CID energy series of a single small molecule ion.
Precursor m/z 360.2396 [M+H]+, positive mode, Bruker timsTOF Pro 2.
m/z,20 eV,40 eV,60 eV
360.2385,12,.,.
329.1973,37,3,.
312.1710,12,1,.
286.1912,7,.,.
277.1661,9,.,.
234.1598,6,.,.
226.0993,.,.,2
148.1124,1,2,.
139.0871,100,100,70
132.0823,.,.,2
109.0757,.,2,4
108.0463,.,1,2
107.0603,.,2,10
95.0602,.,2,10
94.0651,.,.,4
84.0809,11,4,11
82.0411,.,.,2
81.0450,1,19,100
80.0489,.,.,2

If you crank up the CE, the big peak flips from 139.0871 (C7H11N2O+) to 81.0450 (C4H5N2+).
Formula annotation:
C19H29N5O2
Suggested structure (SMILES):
CNC(=O)c1ccc(C2CCCCN2Cc2cnn(CCOC)c2)n1C
